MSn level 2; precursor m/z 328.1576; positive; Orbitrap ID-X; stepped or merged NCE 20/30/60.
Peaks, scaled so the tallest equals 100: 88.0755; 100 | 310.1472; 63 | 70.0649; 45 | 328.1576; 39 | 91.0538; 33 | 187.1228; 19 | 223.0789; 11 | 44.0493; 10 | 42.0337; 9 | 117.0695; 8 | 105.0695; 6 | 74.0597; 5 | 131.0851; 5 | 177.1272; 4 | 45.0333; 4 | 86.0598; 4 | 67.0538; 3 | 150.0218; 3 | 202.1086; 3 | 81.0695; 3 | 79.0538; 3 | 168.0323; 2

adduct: [M+H]+
candidate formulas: C16H25NO4S (-0.3 ppm), C14H19F2N5O2 (-1.1 ppm), C11H26ClN5O2S (+2.3 ppm), C13H23F2NO6 (+3.0 ppm); 18 CHNOPSFCl formulas within 5 ppm
formula: C16H25NO4S
precursor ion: C16H26NO4S+
fragments: 310.1472 C16H24NO3S+; 223.0789 C12H15O2S+; 117.0695 C9H9+; 91.0538 C7H7+; 88.0755 C4H10NO+; 70.0649 C4H8N+; 44.0493 C2H6N+; 42.0337 C2H4N+
smiles: O=S(=O)(c1ccc(C2CCCCC2)cc1)N(CCO)CCO
